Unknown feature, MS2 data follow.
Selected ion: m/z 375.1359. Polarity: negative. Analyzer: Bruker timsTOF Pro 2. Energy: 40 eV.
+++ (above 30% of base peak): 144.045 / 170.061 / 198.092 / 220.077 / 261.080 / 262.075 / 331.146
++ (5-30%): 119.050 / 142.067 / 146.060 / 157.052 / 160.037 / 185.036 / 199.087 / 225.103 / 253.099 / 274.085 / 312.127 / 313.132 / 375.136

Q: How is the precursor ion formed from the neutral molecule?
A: [M-H]-
Q: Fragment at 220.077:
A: C15H10NO-
Q: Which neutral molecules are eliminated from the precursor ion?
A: CO2 (carbon dioxide) to 331.146
Q: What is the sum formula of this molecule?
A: C22H20N2O4
Q: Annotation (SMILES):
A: O=C(O)C1CCN(C(=O)c2ccccc2-c2ncc(-c3ccccc3)o2)CC1
